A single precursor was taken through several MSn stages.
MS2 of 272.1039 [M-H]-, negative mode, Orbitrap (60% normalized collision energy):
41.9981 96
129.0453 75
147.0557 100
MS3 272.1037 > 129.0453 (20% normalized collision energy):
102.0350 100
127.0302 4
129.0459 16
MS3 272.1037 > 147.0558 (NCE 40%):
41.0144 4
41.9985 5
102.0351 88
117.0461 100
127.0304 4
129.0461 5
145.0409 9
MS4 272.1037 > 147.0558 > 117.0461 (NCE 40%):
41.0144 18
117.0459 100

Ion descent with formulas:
C14H14N3O3- -(C6H9NO3)-> C8H5N2-
FORMULA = C14H15N3O3
SMILES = O=C(O)CCCCNC(=O)c1ccc2nccnc2c1
